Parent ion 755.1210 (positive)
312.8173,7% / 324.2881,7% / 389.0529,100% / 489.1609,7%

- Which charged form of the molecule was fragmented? [2M+Na]+
- Top-ranked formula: C16H16Cl2N4O2
- Instrument: Bruker timsTOF Pro 2
- Collision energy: 60 eV
- CCS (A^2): 248.1
